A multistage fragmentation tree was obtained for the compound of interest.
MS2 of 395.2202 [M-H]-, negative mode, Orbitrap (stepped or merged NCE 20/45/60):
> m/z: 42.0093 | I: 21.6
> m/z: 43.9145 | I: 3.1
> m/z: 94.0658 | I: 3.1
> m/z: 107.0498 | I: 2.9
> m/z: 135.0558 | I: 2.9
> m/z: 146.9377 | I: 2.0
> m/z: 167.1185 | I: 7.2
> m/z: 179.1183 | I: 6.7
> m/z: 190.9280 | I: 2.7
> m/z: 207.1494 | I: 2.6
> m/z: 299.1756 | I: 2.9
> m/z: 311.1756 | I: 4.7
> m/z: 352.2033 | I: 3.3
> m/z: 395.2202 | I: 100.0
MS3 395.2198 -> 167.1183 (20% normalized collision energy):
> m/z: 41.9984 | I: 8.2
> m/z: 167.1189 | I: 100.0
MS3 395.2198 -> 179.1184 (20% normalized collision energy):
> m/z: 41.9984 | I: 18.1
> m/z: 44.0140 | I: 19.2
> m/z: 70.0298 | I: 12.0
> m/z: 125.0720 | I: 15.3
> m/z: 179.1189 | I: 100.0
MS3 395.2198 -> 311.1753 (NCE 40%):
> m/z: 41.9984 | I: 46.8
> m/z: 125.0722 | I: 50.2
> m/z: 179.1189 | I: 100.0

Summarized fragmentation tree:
C21H27N6O2- -(C12H12N4O)-> C9H15N2O-
C21H27N6O2- -(C11H12N4O)-> C10H15N2O-
C21H27N6O2- -(C2H4N4)-> C19H23N2O2-
{"formula": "C21H28N6O2", "smiles": "O=C(NC1CCN(C(=O)CCc2ccccc2)CC1)C1CCc2nnnn2CC1"}
